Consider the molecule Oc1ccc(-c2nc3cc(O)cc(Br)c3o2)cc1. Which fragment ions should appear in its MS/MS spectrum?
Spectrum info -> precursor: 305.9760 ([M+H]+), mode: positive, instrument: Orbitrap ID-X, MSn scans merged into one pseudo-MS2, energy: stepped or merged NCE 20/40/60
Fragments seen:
{305.9760, 100} C13H9BrNO3+, {158.9438, 38}, {120.0443, 36}, {227.0577, 26} C13H9NO3+, {65.0385, 16} C5H5+, {186.9388, 16}, {130.9490, 13}, {51.0229, 12}, {52.0307, 7}, {199.0627, 7} C12H9NO2+, {121.0283, 7}, {108.0205, 6}, {170.0601, 5}, {226.0499, 5} C13H8NO3+, {111.0439, 4}, {50.0151, 3}
